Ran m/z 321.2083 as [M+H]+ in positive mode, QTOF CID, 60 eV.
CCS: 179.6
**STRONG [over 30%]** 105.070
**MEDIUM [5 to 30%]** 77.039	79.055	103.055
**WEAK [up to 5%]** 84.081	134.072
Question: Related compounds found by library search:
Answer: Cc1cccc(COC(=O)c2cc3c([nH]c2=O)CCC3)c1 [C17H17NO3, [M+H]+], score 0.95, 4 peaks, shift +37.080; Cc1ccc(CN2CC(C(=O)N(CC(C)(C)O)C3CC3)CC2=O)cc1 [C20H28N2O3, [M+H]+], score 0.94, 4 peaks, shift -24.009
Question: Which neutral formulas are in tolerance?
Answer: C17H33FS2 (+0.8 ppm), C19H29ClN2 (-2.8 ppm), C20H24N4 (+2.9 ppm), C12H25F5N4 (+3.4 ppm); 17 CHNOPSFCl formulas within 10 ppm
Question: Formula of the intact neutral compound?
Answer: C20H24N4
Question: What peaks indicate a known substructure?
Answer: 77.039 = phenyl
Question: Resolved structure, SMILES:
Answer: Cc1ccc(C#N)c(NC2CCN(C(C)c3ccccc3)CC2)n1
